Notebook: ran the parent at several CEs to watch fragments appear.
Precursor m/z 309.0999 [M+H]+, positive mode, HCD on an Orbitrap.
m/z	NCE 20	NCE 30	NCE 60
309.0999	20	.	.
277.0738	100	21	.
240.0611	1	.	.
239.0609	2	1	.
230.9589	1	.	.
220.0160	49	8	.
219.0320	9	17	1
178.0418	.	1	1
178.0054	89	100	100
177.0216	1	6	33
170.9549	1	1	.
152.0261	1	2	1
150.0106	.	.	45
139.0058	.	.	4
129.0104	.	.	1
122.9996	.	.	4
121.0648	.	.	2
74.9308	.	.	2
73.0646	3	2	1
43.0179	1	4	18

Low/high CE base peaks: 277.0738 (C14H14ClN2O2+) / 178.0054 (C9H5ClNO+).
fragments: 277.0738 C14H14ClN2O2+, 220.0160 C11H7ClNO2+, 219.0320 C11H8ClN2O+, 178.0054 C9H5ClNO+, 177.0216 C9H6ClN2+, 150.0106 C8H5ClN+, 43.0179 C2H3O+
formula: C15H17ClN2O3
name: 3-(2-chlorophenyl)-N-(1-methoxypropan-2-yl)-5-methyl-1,2-oxazole-4-carboxamide
smiles: COCC(C)NC(=O)c1c(-c2ccccc2Cl)noc1C
